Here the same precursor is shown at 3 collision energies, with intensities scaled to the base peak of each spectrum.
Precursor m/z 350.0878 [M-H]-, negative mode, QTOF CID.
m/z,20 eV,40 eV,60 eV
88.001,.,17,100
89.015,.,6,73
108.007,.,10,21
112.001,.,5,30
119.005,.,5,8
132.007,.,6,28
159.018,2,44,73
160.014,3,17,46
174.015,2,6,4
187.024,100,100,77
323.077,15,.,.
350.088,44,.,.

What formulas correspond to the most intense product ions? 187.024 C6H2F3N4-. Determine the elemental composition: C15H12F3N5O2. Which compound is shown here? methyl 4-({[3-(trifluoromethyl)-[1,2,4]triazolo[4,3-b]pyridazin-6-yl]amino}methyl)benzoate. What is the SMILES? COC(=O)c1ccc(CNc2ccc3nnc(C(F)(F)F)n3n2)cc1.
